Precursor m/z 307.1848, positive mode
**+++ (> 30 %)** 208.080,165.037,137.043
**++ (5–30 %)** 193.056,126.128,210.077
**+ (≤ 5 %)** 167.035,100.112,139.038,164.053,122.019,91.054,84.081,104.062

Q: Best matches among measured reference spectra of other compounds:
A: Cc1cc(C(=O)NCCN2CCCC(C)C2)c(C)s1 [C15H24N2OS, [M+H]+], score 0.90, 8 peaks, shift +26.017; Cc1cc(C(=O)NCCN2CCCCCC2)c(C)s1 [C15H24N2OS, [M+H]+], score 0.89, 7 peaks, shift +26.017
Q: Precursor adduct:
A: [M+H]+
Q: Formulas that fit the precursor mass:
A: C17H26N2OS (+3.1 ppm), C9H22N8O4 (+3.7 ppm), C9H22F4N6O (-5.2 ppm), C14H22N6O2 (-9.5 ppm); 20 CHNOPSFCl formulas within 10 ppm
Q: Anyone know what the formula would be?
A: C17H26N2OS
Q: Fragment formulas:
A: 208.080 C11H14NOS+; 165.037 C9H9OS+; 137.043 C8H9S+
Q: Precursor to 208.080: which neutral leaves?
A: C6H13N
Q: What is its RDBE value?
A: 6
Q: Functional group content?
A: amide, tertiary amine, thioether, benzene ring, piperidine
Q: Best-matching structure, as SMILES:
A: Cc1ccc(SC)cc1C(=O)NCCN1CCC(C)CC1
Q: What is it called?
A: 2-methyl-N-[2-(4-methylpiperidin-1-yl)ethyl]-5-(methylsulfanyl)benzamide
Q: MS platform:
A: Bruker timsTOF Pro 2
Q: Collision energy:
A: 40 eV
Q: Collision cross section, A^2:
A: 179.6
